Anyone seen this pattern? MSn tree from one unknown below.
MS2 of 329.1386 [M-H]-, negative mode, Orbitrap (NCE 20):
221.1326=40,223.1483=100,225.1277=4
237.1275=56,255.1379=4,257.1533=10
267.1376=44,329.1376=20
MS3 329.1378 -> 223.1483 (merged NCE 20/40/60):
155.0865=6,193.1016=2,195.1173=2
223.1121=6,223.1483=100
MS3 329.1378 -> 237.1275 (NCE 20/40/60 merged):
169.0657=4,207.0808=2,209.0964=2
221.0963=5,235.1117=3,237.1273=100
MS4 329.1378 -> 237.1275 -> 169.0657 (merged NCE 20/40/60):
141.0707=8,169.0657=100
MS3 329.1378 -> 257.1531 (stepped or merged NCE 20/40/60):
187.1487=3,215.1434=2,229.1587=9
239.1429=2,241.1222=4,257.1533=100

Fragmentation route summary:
C19H21O5- -(C2H2O5)-> C17H19-
C19H21O5- -(C2H4O4)-> C17H17O- -(C5H8)-> C12H9O-
C19H21O5- -(C2O3)-> C17H21O2-
formula: C19H22O5
class: Terpene lactones
smiles: C=C1CC23CC1CCC2C1=CC2OC(=O)C(C)(C2O)C1C3C(=O)O
name: 13-Deoxy-Isogibberellic acid
